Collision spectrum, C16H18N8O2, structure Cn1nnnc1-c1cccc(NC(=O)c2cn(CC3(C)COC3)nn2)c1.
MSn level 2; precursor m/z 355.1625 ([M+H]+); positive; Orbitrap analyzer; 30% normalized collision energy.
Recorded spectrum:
43.0176/23 C2H3O+; 67.0538/13 C5H7+; 85.0643/36 C5H9O+
96.0188/18 C3H2N3O+; 132.0678/14; 159.0549/13
160.0864/14; 198.0870/84; 200.0816/23
298.1301/100; 312.1456/60; 327.1567/55
